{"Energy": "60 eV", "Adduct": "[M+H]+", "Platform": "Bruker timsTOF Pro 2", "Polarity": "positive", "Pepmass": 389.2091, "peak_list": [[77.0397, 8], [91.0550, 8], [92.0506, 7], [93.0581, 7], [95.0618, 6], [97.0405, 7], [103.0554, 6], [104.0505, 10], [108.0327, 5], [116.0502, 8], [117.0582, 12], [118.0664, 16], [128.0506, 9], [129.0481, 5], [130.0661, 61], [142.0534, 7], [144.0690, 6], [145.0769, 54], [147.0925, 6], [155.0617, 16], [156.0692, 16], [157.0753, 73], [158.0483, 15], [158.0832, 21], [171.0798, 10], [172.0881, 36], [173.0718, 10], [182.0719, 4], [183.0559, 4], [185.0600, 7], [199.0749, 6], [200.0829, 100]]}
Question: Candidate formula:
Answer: C22H24N6O
Question: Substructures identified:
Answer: urea; benzene ring; pyrrolidine; pyrazole
Question: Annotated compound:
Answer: N-(5-methyl-1-phenyl-1H-pyrazol-4-yl)-3-(1-methyl-1H-pyrazol-5-yl)-8-azabicyclo[3.2.1]oct-2-ene-8-carboxamide
Question: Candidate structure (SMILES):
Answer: Cc1c(NC(=O)N2C3C=C(c4ccnn4C)CC2CC3)cnn1-c1ccccc1
